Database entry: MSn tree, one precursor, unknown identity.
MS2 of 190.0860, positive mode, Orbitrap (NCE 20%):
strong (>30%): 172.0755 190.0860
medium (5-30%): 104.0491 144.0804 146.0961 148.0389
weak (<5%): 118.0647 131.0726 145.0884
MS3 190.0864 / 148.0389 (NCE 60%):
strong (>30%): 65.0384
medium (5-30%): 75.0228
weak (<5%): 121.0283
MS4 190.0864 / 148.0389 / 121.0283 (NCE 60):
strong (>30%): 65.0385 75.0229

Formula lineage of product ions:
C11H12NO2+, minus C3H6 gives C8H6NO2+, minus CHN gives C7H5O2+
Name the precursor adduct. [M+H]+
Identify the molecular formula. C11H11NO2
What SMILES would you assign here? O=C(O)c1ccc(N2CC=CC2)cc1
